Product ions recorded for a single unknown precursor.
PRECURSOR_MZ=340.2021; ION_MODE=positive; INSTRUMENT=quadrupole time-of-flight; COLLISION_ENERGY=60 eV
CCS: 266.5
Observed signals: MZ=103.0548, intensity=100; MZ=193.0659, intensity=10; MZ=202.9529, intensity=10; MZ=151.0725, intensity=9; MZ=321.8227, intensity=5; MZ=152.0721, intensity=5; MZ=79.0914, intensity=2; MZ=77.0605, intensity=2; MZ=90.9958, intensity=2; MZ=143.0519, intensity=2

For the [M+H]+ case the neutral comes to 340.2021 - 1.0073 = 339.1948 Da.
Taking C20H25N3O2 from the 28 candidates at 10 ppm (+0.4 ppm error, RDBE 10).
Annotated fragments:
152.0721 C8H10NO2+, loss of C12H16N2
103.0548 C8H7+, loss of C12H19N3O2
Give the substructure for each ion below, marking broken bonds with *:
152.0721 *C(=O)NC(*)c1cccc(O)c1
103.0548 *c1cccc(C(*)C)c1
Identified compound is N-[(1R)-1-(3-hydroxyphenyl)ethyl]-4-(3-methylphenyl)piperazine-1-carboxamide; C20H25N3O2; Cc1cccc(N2CCN(C(=O)NC(C)c3cccc(O)c3)CC2)c1
